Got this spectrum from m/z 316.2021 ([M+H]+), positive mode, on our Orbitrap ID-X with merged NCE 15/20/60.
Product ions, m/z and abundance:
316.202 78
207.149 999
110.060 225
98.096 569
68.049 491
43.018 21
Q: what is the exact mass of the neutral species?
315.1947
Formula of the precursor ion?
C18H26N3O2+
Peak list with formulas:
207.149 C12H19N2O+, 98.096 C6H12N+, 68.049 C4H6N+
Formula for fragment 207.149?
C12H19N2O+
Proposed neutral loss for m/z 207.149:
C6H7NO
Formula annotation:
C18H25N3O2
What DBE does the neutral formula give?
8
Which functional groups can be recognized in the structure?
tertiary amine; pyridine; piperidine
Deduced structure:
Cc1cccnc1OCC1CCN(Cc2c(C)noc2C)CC1
